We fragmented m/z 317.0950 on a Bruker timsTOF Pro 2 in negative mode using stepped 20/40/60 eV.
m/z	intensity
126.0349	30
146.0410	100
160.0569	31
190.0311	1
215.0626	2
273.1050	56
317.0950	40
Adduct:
[M-H]-
Formula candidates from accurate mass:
C16H15FN2O4 (+2.2 ppm), C11H25Cl2N2O2P (-2.5 ppm), C11H24ClFN2OS2 (+6.3 ppm), C16H18ClF3O (+7.7 ppm); 69 CHNOPSFCl formulas within 10 ppm
Assigned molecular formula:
C16H15FN2O4
Q: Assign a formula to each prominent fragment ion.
273.1050 C15H14FN2O2-; 146.0410 C9H5FN-; 126.0349 C9H4N-
SMILES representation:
O=C(O)CC1COCCN1C(=O)c1cc(F)cc2cccnc12
